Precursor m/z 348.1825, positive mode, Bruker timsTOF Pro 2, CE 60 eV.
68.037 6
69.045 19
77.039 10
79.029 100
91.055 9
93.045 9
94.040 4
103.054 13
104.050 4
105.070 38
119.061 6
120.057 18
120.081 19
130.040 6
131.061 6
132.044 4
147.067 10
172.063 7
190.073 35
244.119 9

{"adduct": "[M+H]+", "formula": "C20H21N5O", "precursor_ion": "C20H22N5O+", "diagnostic_ions": "91.055 = benzyl/tropylium, 77.039 = phenyl", "smiles": "n1nc(C(=O)N(CC2CC2)C(C)c2ccccc2)ccc1-n1ccnc1"}
